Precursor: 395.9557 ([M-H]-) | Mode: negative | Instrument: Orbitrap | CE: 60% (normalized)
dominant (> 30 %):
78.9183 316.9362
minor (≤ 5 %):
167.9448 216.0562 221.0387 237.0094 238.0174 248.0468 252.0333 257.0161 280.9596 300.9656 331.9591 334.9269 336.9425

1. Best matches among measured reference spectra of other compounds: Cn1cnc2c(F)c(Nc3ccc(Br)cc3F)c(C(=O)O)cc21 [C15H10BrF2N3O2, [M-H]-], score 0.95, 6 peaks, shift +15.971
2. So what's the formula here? C15H10BrClFN3O2
3. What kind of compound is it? Benzene and substituted derivatives / Benzoic acids and derivatives
4. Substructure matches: carboxylic acid; aniline nitrogen; benzene ring; imidazole; aryl fluoride; aryl chloride; aryl bromide
5. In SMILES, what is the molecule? Cn1cnc2c(F)c(Nc3ccc(Br)cc3Cl)c(C(=O)O)cc21
